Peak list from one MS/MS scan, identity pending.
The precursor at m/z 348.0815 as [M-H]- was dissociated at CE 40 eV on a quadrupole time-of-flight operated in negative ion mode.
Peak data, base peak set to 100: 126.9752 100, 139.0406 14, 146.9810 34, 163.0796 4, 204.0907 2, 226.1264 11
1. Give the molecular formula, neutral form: C15H18ClF2NO4
2. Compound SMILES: O=C(NCC1(OCCO)CCOCC1)c1cc(F)c(Cl)cc1F
